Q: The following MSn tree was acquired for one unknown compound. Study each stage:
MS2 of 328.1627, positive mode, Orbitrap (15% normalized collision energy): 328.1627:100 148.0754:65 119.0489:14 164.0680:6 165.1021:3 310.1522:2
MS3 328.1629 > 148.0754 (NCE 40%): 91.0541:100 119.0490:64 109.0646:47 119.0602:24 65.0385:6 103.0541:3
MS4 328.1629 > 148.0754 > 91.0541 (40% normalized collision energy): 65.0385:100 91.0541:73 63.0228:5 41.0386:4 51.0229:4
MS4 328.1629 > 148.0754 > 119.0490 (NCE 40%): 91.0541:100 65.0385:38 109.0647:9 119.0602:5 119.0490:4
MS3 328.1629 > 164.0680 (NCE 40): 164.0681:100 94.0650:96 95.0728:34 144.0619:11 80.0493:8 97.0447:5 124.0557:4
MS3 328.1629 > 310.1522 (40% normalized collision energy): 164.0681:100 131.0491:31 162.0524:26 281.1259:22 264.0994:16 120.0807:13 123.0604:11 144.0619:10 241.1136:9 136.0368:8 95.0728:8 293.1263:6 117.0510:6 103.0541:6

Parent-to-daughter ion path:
C16H21F3N3O+ -(C7H11F3N2)-> C9H10NO+ -(C2H3NO)-> C7H7+
C16H21F3N3O+ -(C7H11F3N2)-> C9H10NO+ -(CH3N)-> C8H7O+
C16H21F3N3O+ -(C9H12N2O)-> C7H9F3N+
C16H21F3N3O+ -(H2O)-> C16H19F3N3+
adduct: [M+H]+
formula: C16H20F3N3O
smiles: NCCc1ccc(C(=O)NCC23CNCC2(C(F)(F)F)C3)cc1
